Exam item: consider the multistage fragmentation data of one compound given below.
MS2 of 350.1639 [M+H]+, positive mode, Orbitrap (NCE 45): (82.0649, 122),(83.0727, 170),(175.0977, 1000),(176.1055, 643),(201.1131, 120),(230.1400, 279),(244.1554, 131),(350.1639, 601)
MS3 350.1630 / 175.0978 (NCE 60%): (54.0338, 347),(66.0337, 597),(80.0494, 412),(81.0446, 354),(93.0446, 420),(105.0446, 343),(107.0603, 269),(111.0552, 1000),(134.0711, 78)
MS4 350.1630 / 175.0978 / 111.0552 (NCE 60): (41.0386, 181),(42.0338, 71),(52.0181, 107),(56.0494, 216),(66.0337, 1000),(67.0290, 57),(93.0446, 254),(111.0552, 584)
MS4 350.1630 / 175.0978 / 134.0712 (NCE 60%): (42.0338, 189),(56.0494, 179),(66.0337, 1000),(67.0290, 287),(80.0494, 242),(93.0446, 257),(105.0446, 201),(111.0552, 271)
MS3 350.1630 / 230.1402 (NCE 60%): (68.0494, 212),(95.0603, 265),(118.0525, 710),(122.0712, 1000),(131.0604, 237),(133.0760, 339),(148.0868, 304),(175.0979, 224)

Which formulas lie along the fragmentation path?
C16H24N5O2S+, minus C7H13NO2S gives C9H11N4+, minus C2H3N gives C7H8N3+
C16H24N5O2S+, minus C4H8O2S gives C12H16N5+
Elemental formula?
C16H23N5O2S
Suggested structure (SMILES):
N1(c2cc(C)nc3cc(C)nn23)CCC(N(C)S(=O)(=O)C2CC2)C1
Give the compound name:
N-(1-{2,5-dimethylpyrazolo[1,5-a]pyrimidin-7-yl}pyrrolidin-3-yl)-N-methylcyclopropanesulfonamide
